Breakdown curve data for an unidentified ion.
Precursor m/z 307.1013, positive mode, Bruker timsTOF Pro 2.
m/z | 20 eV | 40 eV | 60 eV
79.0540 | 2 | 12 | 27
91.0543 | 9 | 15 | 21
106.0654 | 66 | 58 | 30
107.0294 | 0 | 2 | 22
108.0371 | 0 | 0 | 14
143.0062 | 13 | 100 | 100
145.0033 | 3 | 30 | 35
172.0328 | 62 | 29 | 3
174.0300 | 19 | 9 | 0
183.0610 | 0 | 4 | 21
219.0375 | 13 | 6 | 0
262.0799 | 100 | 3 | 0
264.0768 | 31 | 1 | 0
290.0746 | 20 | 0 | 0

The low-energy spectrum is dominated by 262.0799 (C15H14ClFN+), the high-energy spectrum by 143.0062 (C7H5ClF+).
- Give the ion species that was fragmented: [M+H]+
- Which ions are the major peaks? 290.0746 C16H14ClFNO+; 262.0799 C15H14ClFN+; 172.0328 C8H8ClFN+; 143.0062 C7H5ClF+; 108.0371 C7H5F+; 107.0294 C7H4F+; 106.0654 C7H8N+; 91.0543 C7H7+
- From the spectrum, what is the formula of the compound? C16H16ClFN2O
- Assigned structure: Fc1cc(CN(C)C(=O)C(N)c2ccccc2)ccc1Cl
